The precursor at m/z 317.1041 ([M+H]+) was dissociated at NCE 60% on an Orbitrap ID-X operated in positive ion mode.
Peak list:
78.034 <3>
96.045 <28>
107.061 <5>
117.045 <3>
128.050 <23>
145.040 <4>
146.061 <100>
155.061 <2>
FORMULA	C18H12N4O2
PRECURSOR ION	C18H13N4O2+
FRAGMENTS	145.040 C8H5N2O+; 128.050 C9H6N+; 117.045 C7H5N2+
GROUPS	amide, benzene ring, pyridine
SMILES	O=C(Nc1cc(-c2ccccn2)no1)c1ccc2ccccc2n1
NAME	N-[3-(PYRIDIN-2-YL)-1,2-OXAZOL-5-YL]QUINOLINE-2-CARBOXAMIDE
